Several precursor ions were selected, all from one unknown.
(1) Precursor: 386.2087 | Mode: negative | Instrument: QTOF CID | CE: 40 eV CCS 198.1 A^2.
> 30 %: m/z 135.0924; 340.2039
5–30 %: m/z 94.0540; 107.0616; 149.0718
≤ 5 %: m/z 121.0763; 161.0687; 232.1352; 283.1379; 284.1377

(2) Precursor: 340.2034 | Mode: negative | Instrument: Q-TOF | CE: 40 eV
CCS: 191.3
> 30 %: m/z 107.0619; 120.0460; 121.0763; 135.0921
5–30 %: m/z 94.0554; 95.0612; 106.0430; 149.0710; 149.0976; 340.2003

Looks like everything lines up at 341.2105 from 386.2087 as [M+HCOO]-; 341.2107 from 340.2034 as [M-H]- neutral.
formula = C20H27N3O2
fragments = from the [M+HCOO]- precursor, 340.2039 C20H26N3O2-; 149.0718 C8H9N2O-; 135.0924 C8H11N2-; 107.0616 C6H7N2-; 94.0540 C5H6N2-
smiles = Cc1ncc2n1CC(C(=O)NCc1cccc(OCC(C)C)c1)CC2
